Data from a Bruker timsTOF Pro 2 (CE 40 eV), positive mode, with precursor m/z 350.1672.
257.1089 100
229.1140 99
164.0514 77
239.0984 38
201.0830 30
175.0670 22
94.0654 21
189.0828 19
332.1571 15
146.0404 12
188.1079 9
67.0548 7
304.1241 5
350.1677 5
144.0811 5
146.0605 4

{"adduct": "[M+H]+", "formula": "C21H20FN3O", "fragments": "257.1089 C15H14FN2O+, 239.0984 C15H12FN2+, 229.1140 C14H14FN2+, 201.0830 C12H10FN2+, 175.0670 C10H8FN2+", "name": "1-(7-fluoroquinolin-2-yl)-N-phenylpiperidine-3-carboxamide", "smiles": "O=C(Nc1ccccc1)C1CCCN(c2ccc3ccc(F)cc3n2)C1"}
